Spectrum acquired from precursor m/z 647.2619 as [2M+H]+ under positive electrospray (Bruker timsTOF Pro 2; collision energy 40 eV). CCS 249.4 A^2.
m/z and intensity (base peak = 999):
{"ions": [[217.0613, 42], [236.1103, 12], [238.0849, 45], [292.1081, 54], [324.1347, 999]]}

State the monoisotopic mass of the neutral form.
323.1270
Interpreted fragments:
324.1347 C18H18N3O3+; 292.1081 C17H14N3O2+; 217.0613 C11H9N2O3+
Note: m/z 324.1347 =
C18H18N3O3+
Anyone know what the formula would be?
C18H17N3O3
Rings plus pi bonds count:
12
Key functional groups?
amide; methoxy; benzene ring
Give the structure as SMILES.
COCc1nnc(-c2cccc(C(=O)N(C)c3ccccc3)c2)o1
